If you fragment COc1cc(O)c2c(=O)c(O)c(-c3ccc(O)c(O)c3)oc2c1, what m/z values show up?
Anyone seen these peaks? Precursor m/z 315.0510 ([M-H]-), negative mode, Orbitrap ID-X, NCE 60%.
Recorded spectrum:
**> 30 %** 65.0028, 89.0028 [C6HO-], 93.0341 [C6H5O-], 97.0290, 121.0291, 165.0188 [C8H5O4-]
**5–30 %** 91.0183 [C6H3O-], 107.0134 [C6H3O2-], 139.0396, 149.9951, 151.0026 [C7H3O4-], 163.0033 [C8H3O4-]
